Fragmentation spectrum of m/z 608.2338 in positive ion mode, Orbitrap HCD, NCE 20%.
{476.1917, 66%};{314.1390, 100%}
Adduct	[M+H]+
Formula	C29H37NO13
Fragments	476.1917 C24H30NO9+; 314.1390 C18H20NO4+
Rdbe	12
Class	Benzylisoquinolines
Smiles	CC(=O)N1CCc2ccc(O)c(OC3OC(COC4OCC(O)(CO)C4O)C(O)C(O)C3O)c2C1Cc1ccc(O)cc1
